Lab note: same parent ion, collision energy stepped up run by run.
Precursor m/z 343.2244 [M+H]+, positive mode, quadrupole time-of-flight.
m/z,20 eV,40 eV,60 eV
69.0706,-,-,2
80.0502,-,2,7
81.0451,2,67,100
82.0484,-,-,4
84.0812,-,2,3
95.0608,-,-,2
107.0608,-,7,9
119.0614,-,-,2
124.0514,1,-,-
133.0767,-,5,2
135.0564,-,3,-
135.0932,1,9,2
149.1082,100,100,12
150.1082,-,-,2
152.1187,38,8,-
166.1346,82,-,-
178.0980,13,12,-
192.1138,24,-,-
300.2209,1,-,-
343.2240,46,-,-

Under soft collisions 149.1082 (C9H13N2+) leads; under hard collisions 81.0451 (C4H5N2+) leads.
1. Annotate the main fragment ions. 192.1138 C10H14N3O+, 178.0980 C9H12N3O+, 166.1346 C9H16N3+, 152.1187 C8H14N3+, 149.1082 C9H13N2+, 81.0451 C4H5N2+
2. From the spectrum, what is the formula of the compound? C18H26N6O
3. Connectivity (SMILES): O=C(NCc1ccn(C2CCCC2)n1)N1CCCCC1c1cn[nH]c1
